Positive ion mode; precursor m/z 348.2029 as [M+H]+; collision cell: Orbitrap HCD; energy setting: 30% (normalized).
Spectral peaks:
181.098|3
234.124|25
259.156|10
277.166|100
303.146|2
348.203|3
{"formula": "C17H25N5O3", "smiles": "CCNC(=O)N1CCN(C(=O)c2cc(N3CCOCC3)ccn2)CC1"}
